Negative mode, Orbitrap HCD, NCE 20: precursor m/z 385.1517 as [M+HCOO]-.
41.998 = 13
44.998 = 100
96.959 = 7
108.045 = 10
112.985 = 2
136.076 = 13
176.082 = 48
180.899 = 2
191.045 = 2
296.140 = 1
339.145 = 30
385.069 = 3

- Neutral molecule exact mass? 340.1535
- Formula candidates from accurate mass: C18H20N4O3 (-0.1 ppm), C15H24ClF3N2O (+1.7 ppm), C13H21ClN8O (+2.4 ppm), C11H17FN10O2 (+4.4 ppm); 26 CHNOPSFCl formulas within 5 ppm
- What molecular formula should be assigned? C18H20N4O3
- Write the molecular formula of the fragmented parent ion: C19H21N4O5-
- Are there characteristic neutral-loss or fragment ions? 41.998 = cyanate
- Functional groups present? urea, benzene ring, furan, pyrazole
- Write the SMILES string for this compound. CCOc1ccccc1NC(=O)NCc1ccc(-c2ccnn2C)o1
